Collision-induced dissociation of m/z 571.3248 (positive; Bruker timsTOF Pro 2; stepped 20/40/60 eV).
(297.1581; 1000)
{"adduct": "[2M+Na]+", "neutral_mass": "274.1681", "formula": "C16H22N2O2", "rdbe": "7"}
